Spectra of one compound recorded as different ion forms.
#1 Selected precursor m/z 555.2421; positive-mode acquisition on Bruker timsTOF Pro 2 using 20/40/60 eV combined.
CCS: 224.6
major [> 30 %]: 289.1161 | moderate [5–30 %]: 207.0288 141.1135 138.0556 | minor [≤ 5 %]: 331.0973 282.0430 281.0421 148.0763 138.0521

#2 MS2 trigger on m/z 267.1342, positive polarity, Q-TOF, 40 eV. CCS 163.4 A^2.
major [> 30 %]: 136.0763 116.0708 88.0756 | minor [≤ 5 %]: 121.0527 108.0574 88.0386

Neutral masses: 266.1264 from 555.2421 as [2M+Na]+, 266.1269 from 267.1342 as [M+H]+.
1. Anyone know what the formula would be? C13H18N2O4
2. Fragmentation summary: from the [M+H]+ precursor, 136.0763 C8H10NO+; 116.0708 C5H10NO2+; 88.0756 C4H10NO+
3. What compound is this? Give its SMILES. CCN(CC(=O)O)CC(=O)Nc1cccc(OC)c1
4. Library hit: 2-[ethyl({[(3-methoxyphenyl)carbamoyl]methyl})amino]acetic acid
